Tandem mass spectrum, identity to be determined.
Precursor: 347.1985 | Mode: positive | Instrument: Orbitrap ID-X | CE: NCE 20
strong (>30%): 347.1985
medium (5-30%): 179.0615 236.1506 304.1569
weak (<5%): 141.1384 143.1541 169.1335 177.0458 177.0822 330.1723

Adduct [M+H]+ -> M = 347.1985 - 1.0073 = 346.1912 Da
Within 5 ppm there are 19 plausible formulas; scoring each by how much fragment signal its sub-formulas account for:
C17H23FN6O -1.5 ppm, 100%
C9H25ClF2N10 -2.3 ppm, 84%
C16H30N2O4S -4.1 ppm, 81%
C14H24F2N6O2 -4.8 ppm, 65%
m/z 169.1335 is explained by C17H23FN6O as C9H17N2O+; no subformula of C9H25ClF2N10 matches it.
Record: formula C17H23FN6O; mass accuracy -1.5 ppm; RDBE 9; chosen by fragment support.
Identify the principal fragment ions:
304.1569 C15H19FN5O+, loss of C2H5N
236.1506 C11H18N5O+, loss of C6H6FN
169.1335 C9H17N2O+, loss of C8H7FN4
143.1541 C8H19N2+, loss of C9H5FN4O
In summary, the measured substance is n1[nH]nc(Nc2ccccc2F)c1C(=O)N1CCN(CC(C)C)CC1, of composition C17H23FN6O.
